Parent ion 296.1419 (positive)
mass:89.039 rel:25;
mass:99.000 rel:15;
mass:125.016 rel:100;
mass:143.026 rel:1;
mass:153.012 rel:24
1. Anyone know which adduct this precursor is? [M+H]+
2. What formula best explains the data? C16H22ClNO2
3. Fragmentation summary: 125.016 C7H6Cl+; 89.039 C7H5+
4. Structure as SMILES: Cc1cc(C(=O)N2CCC(O)CC(C)(C)C2)ccc1Cl
5. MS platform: Bruker timsTOF Pro 2
6. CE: 60 eV
7. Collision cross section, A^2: 169.6
